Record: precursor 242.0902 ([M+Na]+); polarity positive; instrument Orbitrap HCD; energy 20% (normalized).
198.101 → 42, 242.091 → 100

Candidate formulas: C11H13N3O2 (+0.9 ppm), C8H14FN3O3 (-4.3 ppm), C6H14ClN7 (+4.8 ppm)
Candidate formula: C11H13N3O2
SMILES: CC(C)Cc1nnc2c(C(=O)O)cccn12
